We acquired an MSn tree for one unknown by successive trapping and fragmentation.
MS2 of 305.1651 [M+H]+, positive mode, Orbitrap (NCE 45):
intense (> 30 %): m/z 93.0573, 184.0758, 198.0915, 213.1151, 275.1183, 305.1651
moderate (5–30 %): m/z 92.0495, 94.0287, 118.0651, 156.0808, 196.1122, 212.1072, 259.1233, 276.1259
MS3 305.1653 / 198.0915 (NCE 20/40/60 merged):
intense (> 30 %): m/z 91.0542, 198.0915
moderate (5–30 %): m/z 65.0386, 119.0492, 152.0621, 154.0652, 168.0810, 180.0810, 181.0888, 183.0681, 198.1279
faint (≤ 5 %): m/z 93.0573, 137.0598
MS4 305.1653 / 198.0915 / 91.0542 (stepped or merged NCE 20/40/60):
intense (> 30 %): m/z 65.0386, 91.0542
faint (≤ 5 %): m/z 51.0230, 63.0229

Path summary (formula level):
C20H21N2O+, minus C7H9N gives C13H12NO+, minus C6H5NO gives C7H7+
1. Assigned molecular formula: C20H20N2O
2. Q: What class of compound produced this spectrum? Organoheterocyclic compounds / Pyridines and derivatives
3. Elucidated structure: CCC1CC(=Cc2cccnc2)C(=O)C(=Cc2cccnc2)C1
